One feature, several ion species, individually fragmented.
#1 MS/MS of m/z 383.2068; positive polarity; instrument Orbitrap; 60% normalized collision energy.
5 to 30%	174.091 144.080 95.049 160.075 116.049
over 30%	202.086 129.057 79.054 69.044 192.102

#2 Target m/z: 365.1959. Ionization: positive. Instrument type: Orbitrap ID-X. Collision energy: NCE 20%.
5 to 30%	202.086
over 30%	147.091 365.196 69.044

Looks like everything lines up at 382.1995 from 383.2068 as [M+H]+, 382.1992 from 365.1959 as [M+H-H2O]+ neutral.
Question: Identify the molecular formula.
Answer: C21H26N4O3
Question: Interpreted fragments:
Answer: from the [M+H-H2O]+ precursor, 202.086 C12H12NO2+, 147.091 C9H11N2+, 69.044 C3H5N2+
Question: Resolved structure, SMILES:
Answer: COCCn1ccc2c(C(=O)NC3CC(Cn4cccn4)CC3O)cccc21
